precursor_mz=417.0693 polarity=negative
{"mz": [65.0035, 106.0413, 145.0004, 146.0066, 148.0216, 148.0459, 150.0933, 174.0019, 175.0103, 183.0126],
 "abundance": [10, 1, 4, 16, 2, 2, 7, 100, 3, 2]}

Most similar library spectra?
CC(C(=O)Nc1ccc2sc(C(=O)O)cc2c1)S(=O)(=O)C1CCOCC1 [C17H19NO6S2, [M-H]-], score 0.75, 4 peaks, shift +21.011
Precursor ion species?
[M-H]-
State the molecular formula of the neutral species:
C18H18N4O4S2
Identify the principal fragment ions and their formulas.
65.0035 C4HO-
Structural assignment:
O=C(Nc1ccc(-c2csnn2)cc1)c1ccc(S(=O)(=O)N2CCCCC2)o1
Instrument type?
Bruker timsTOF Pro 2
Collision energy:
60 eV
CCS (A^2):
202.7
